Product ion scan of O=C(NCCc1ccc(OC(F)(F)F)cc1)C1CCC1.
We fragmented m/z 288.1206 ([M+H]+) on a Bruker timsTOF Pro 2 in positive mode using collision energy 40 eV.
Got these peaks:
#Mass|rel. int.
77.039|16
102.046|2
103.054|100
123.061|13
149.040|4
189.053|49
